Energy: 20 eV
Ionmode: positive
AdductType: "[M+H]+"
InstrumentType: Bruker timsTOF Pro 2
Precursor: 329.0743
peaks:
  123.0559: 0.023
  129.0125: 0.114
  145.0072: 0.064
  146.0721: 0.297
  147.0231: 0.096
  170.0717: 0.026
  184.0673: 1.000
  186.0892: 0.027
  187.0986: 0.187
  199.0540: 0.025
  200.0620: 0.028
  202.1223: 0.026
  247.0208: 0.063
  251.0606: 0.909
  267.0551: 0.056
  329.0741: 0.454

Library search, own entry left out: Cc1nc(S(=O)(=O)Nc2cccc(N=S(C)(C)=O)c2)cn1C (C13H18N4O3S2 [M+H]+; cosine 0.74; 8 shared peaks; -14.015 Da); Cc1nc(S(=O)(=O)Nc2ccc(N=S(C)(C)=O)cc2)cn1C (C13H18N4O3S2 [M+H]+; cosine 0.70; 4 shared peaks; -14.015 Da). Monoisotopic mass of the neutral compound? 328.0664. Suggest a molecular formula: C12H16N4O3S2. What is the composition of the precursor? C12H17N4O3S2+. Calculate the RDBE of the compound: 7. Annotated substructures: aniline nitrogen, sulfonamide, benzene ring, imidazole. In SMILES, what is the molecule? Cc1ncc(S(=O)(=O)Nc2cccc(N=S(C)(C)=O)c2)[nH]1.
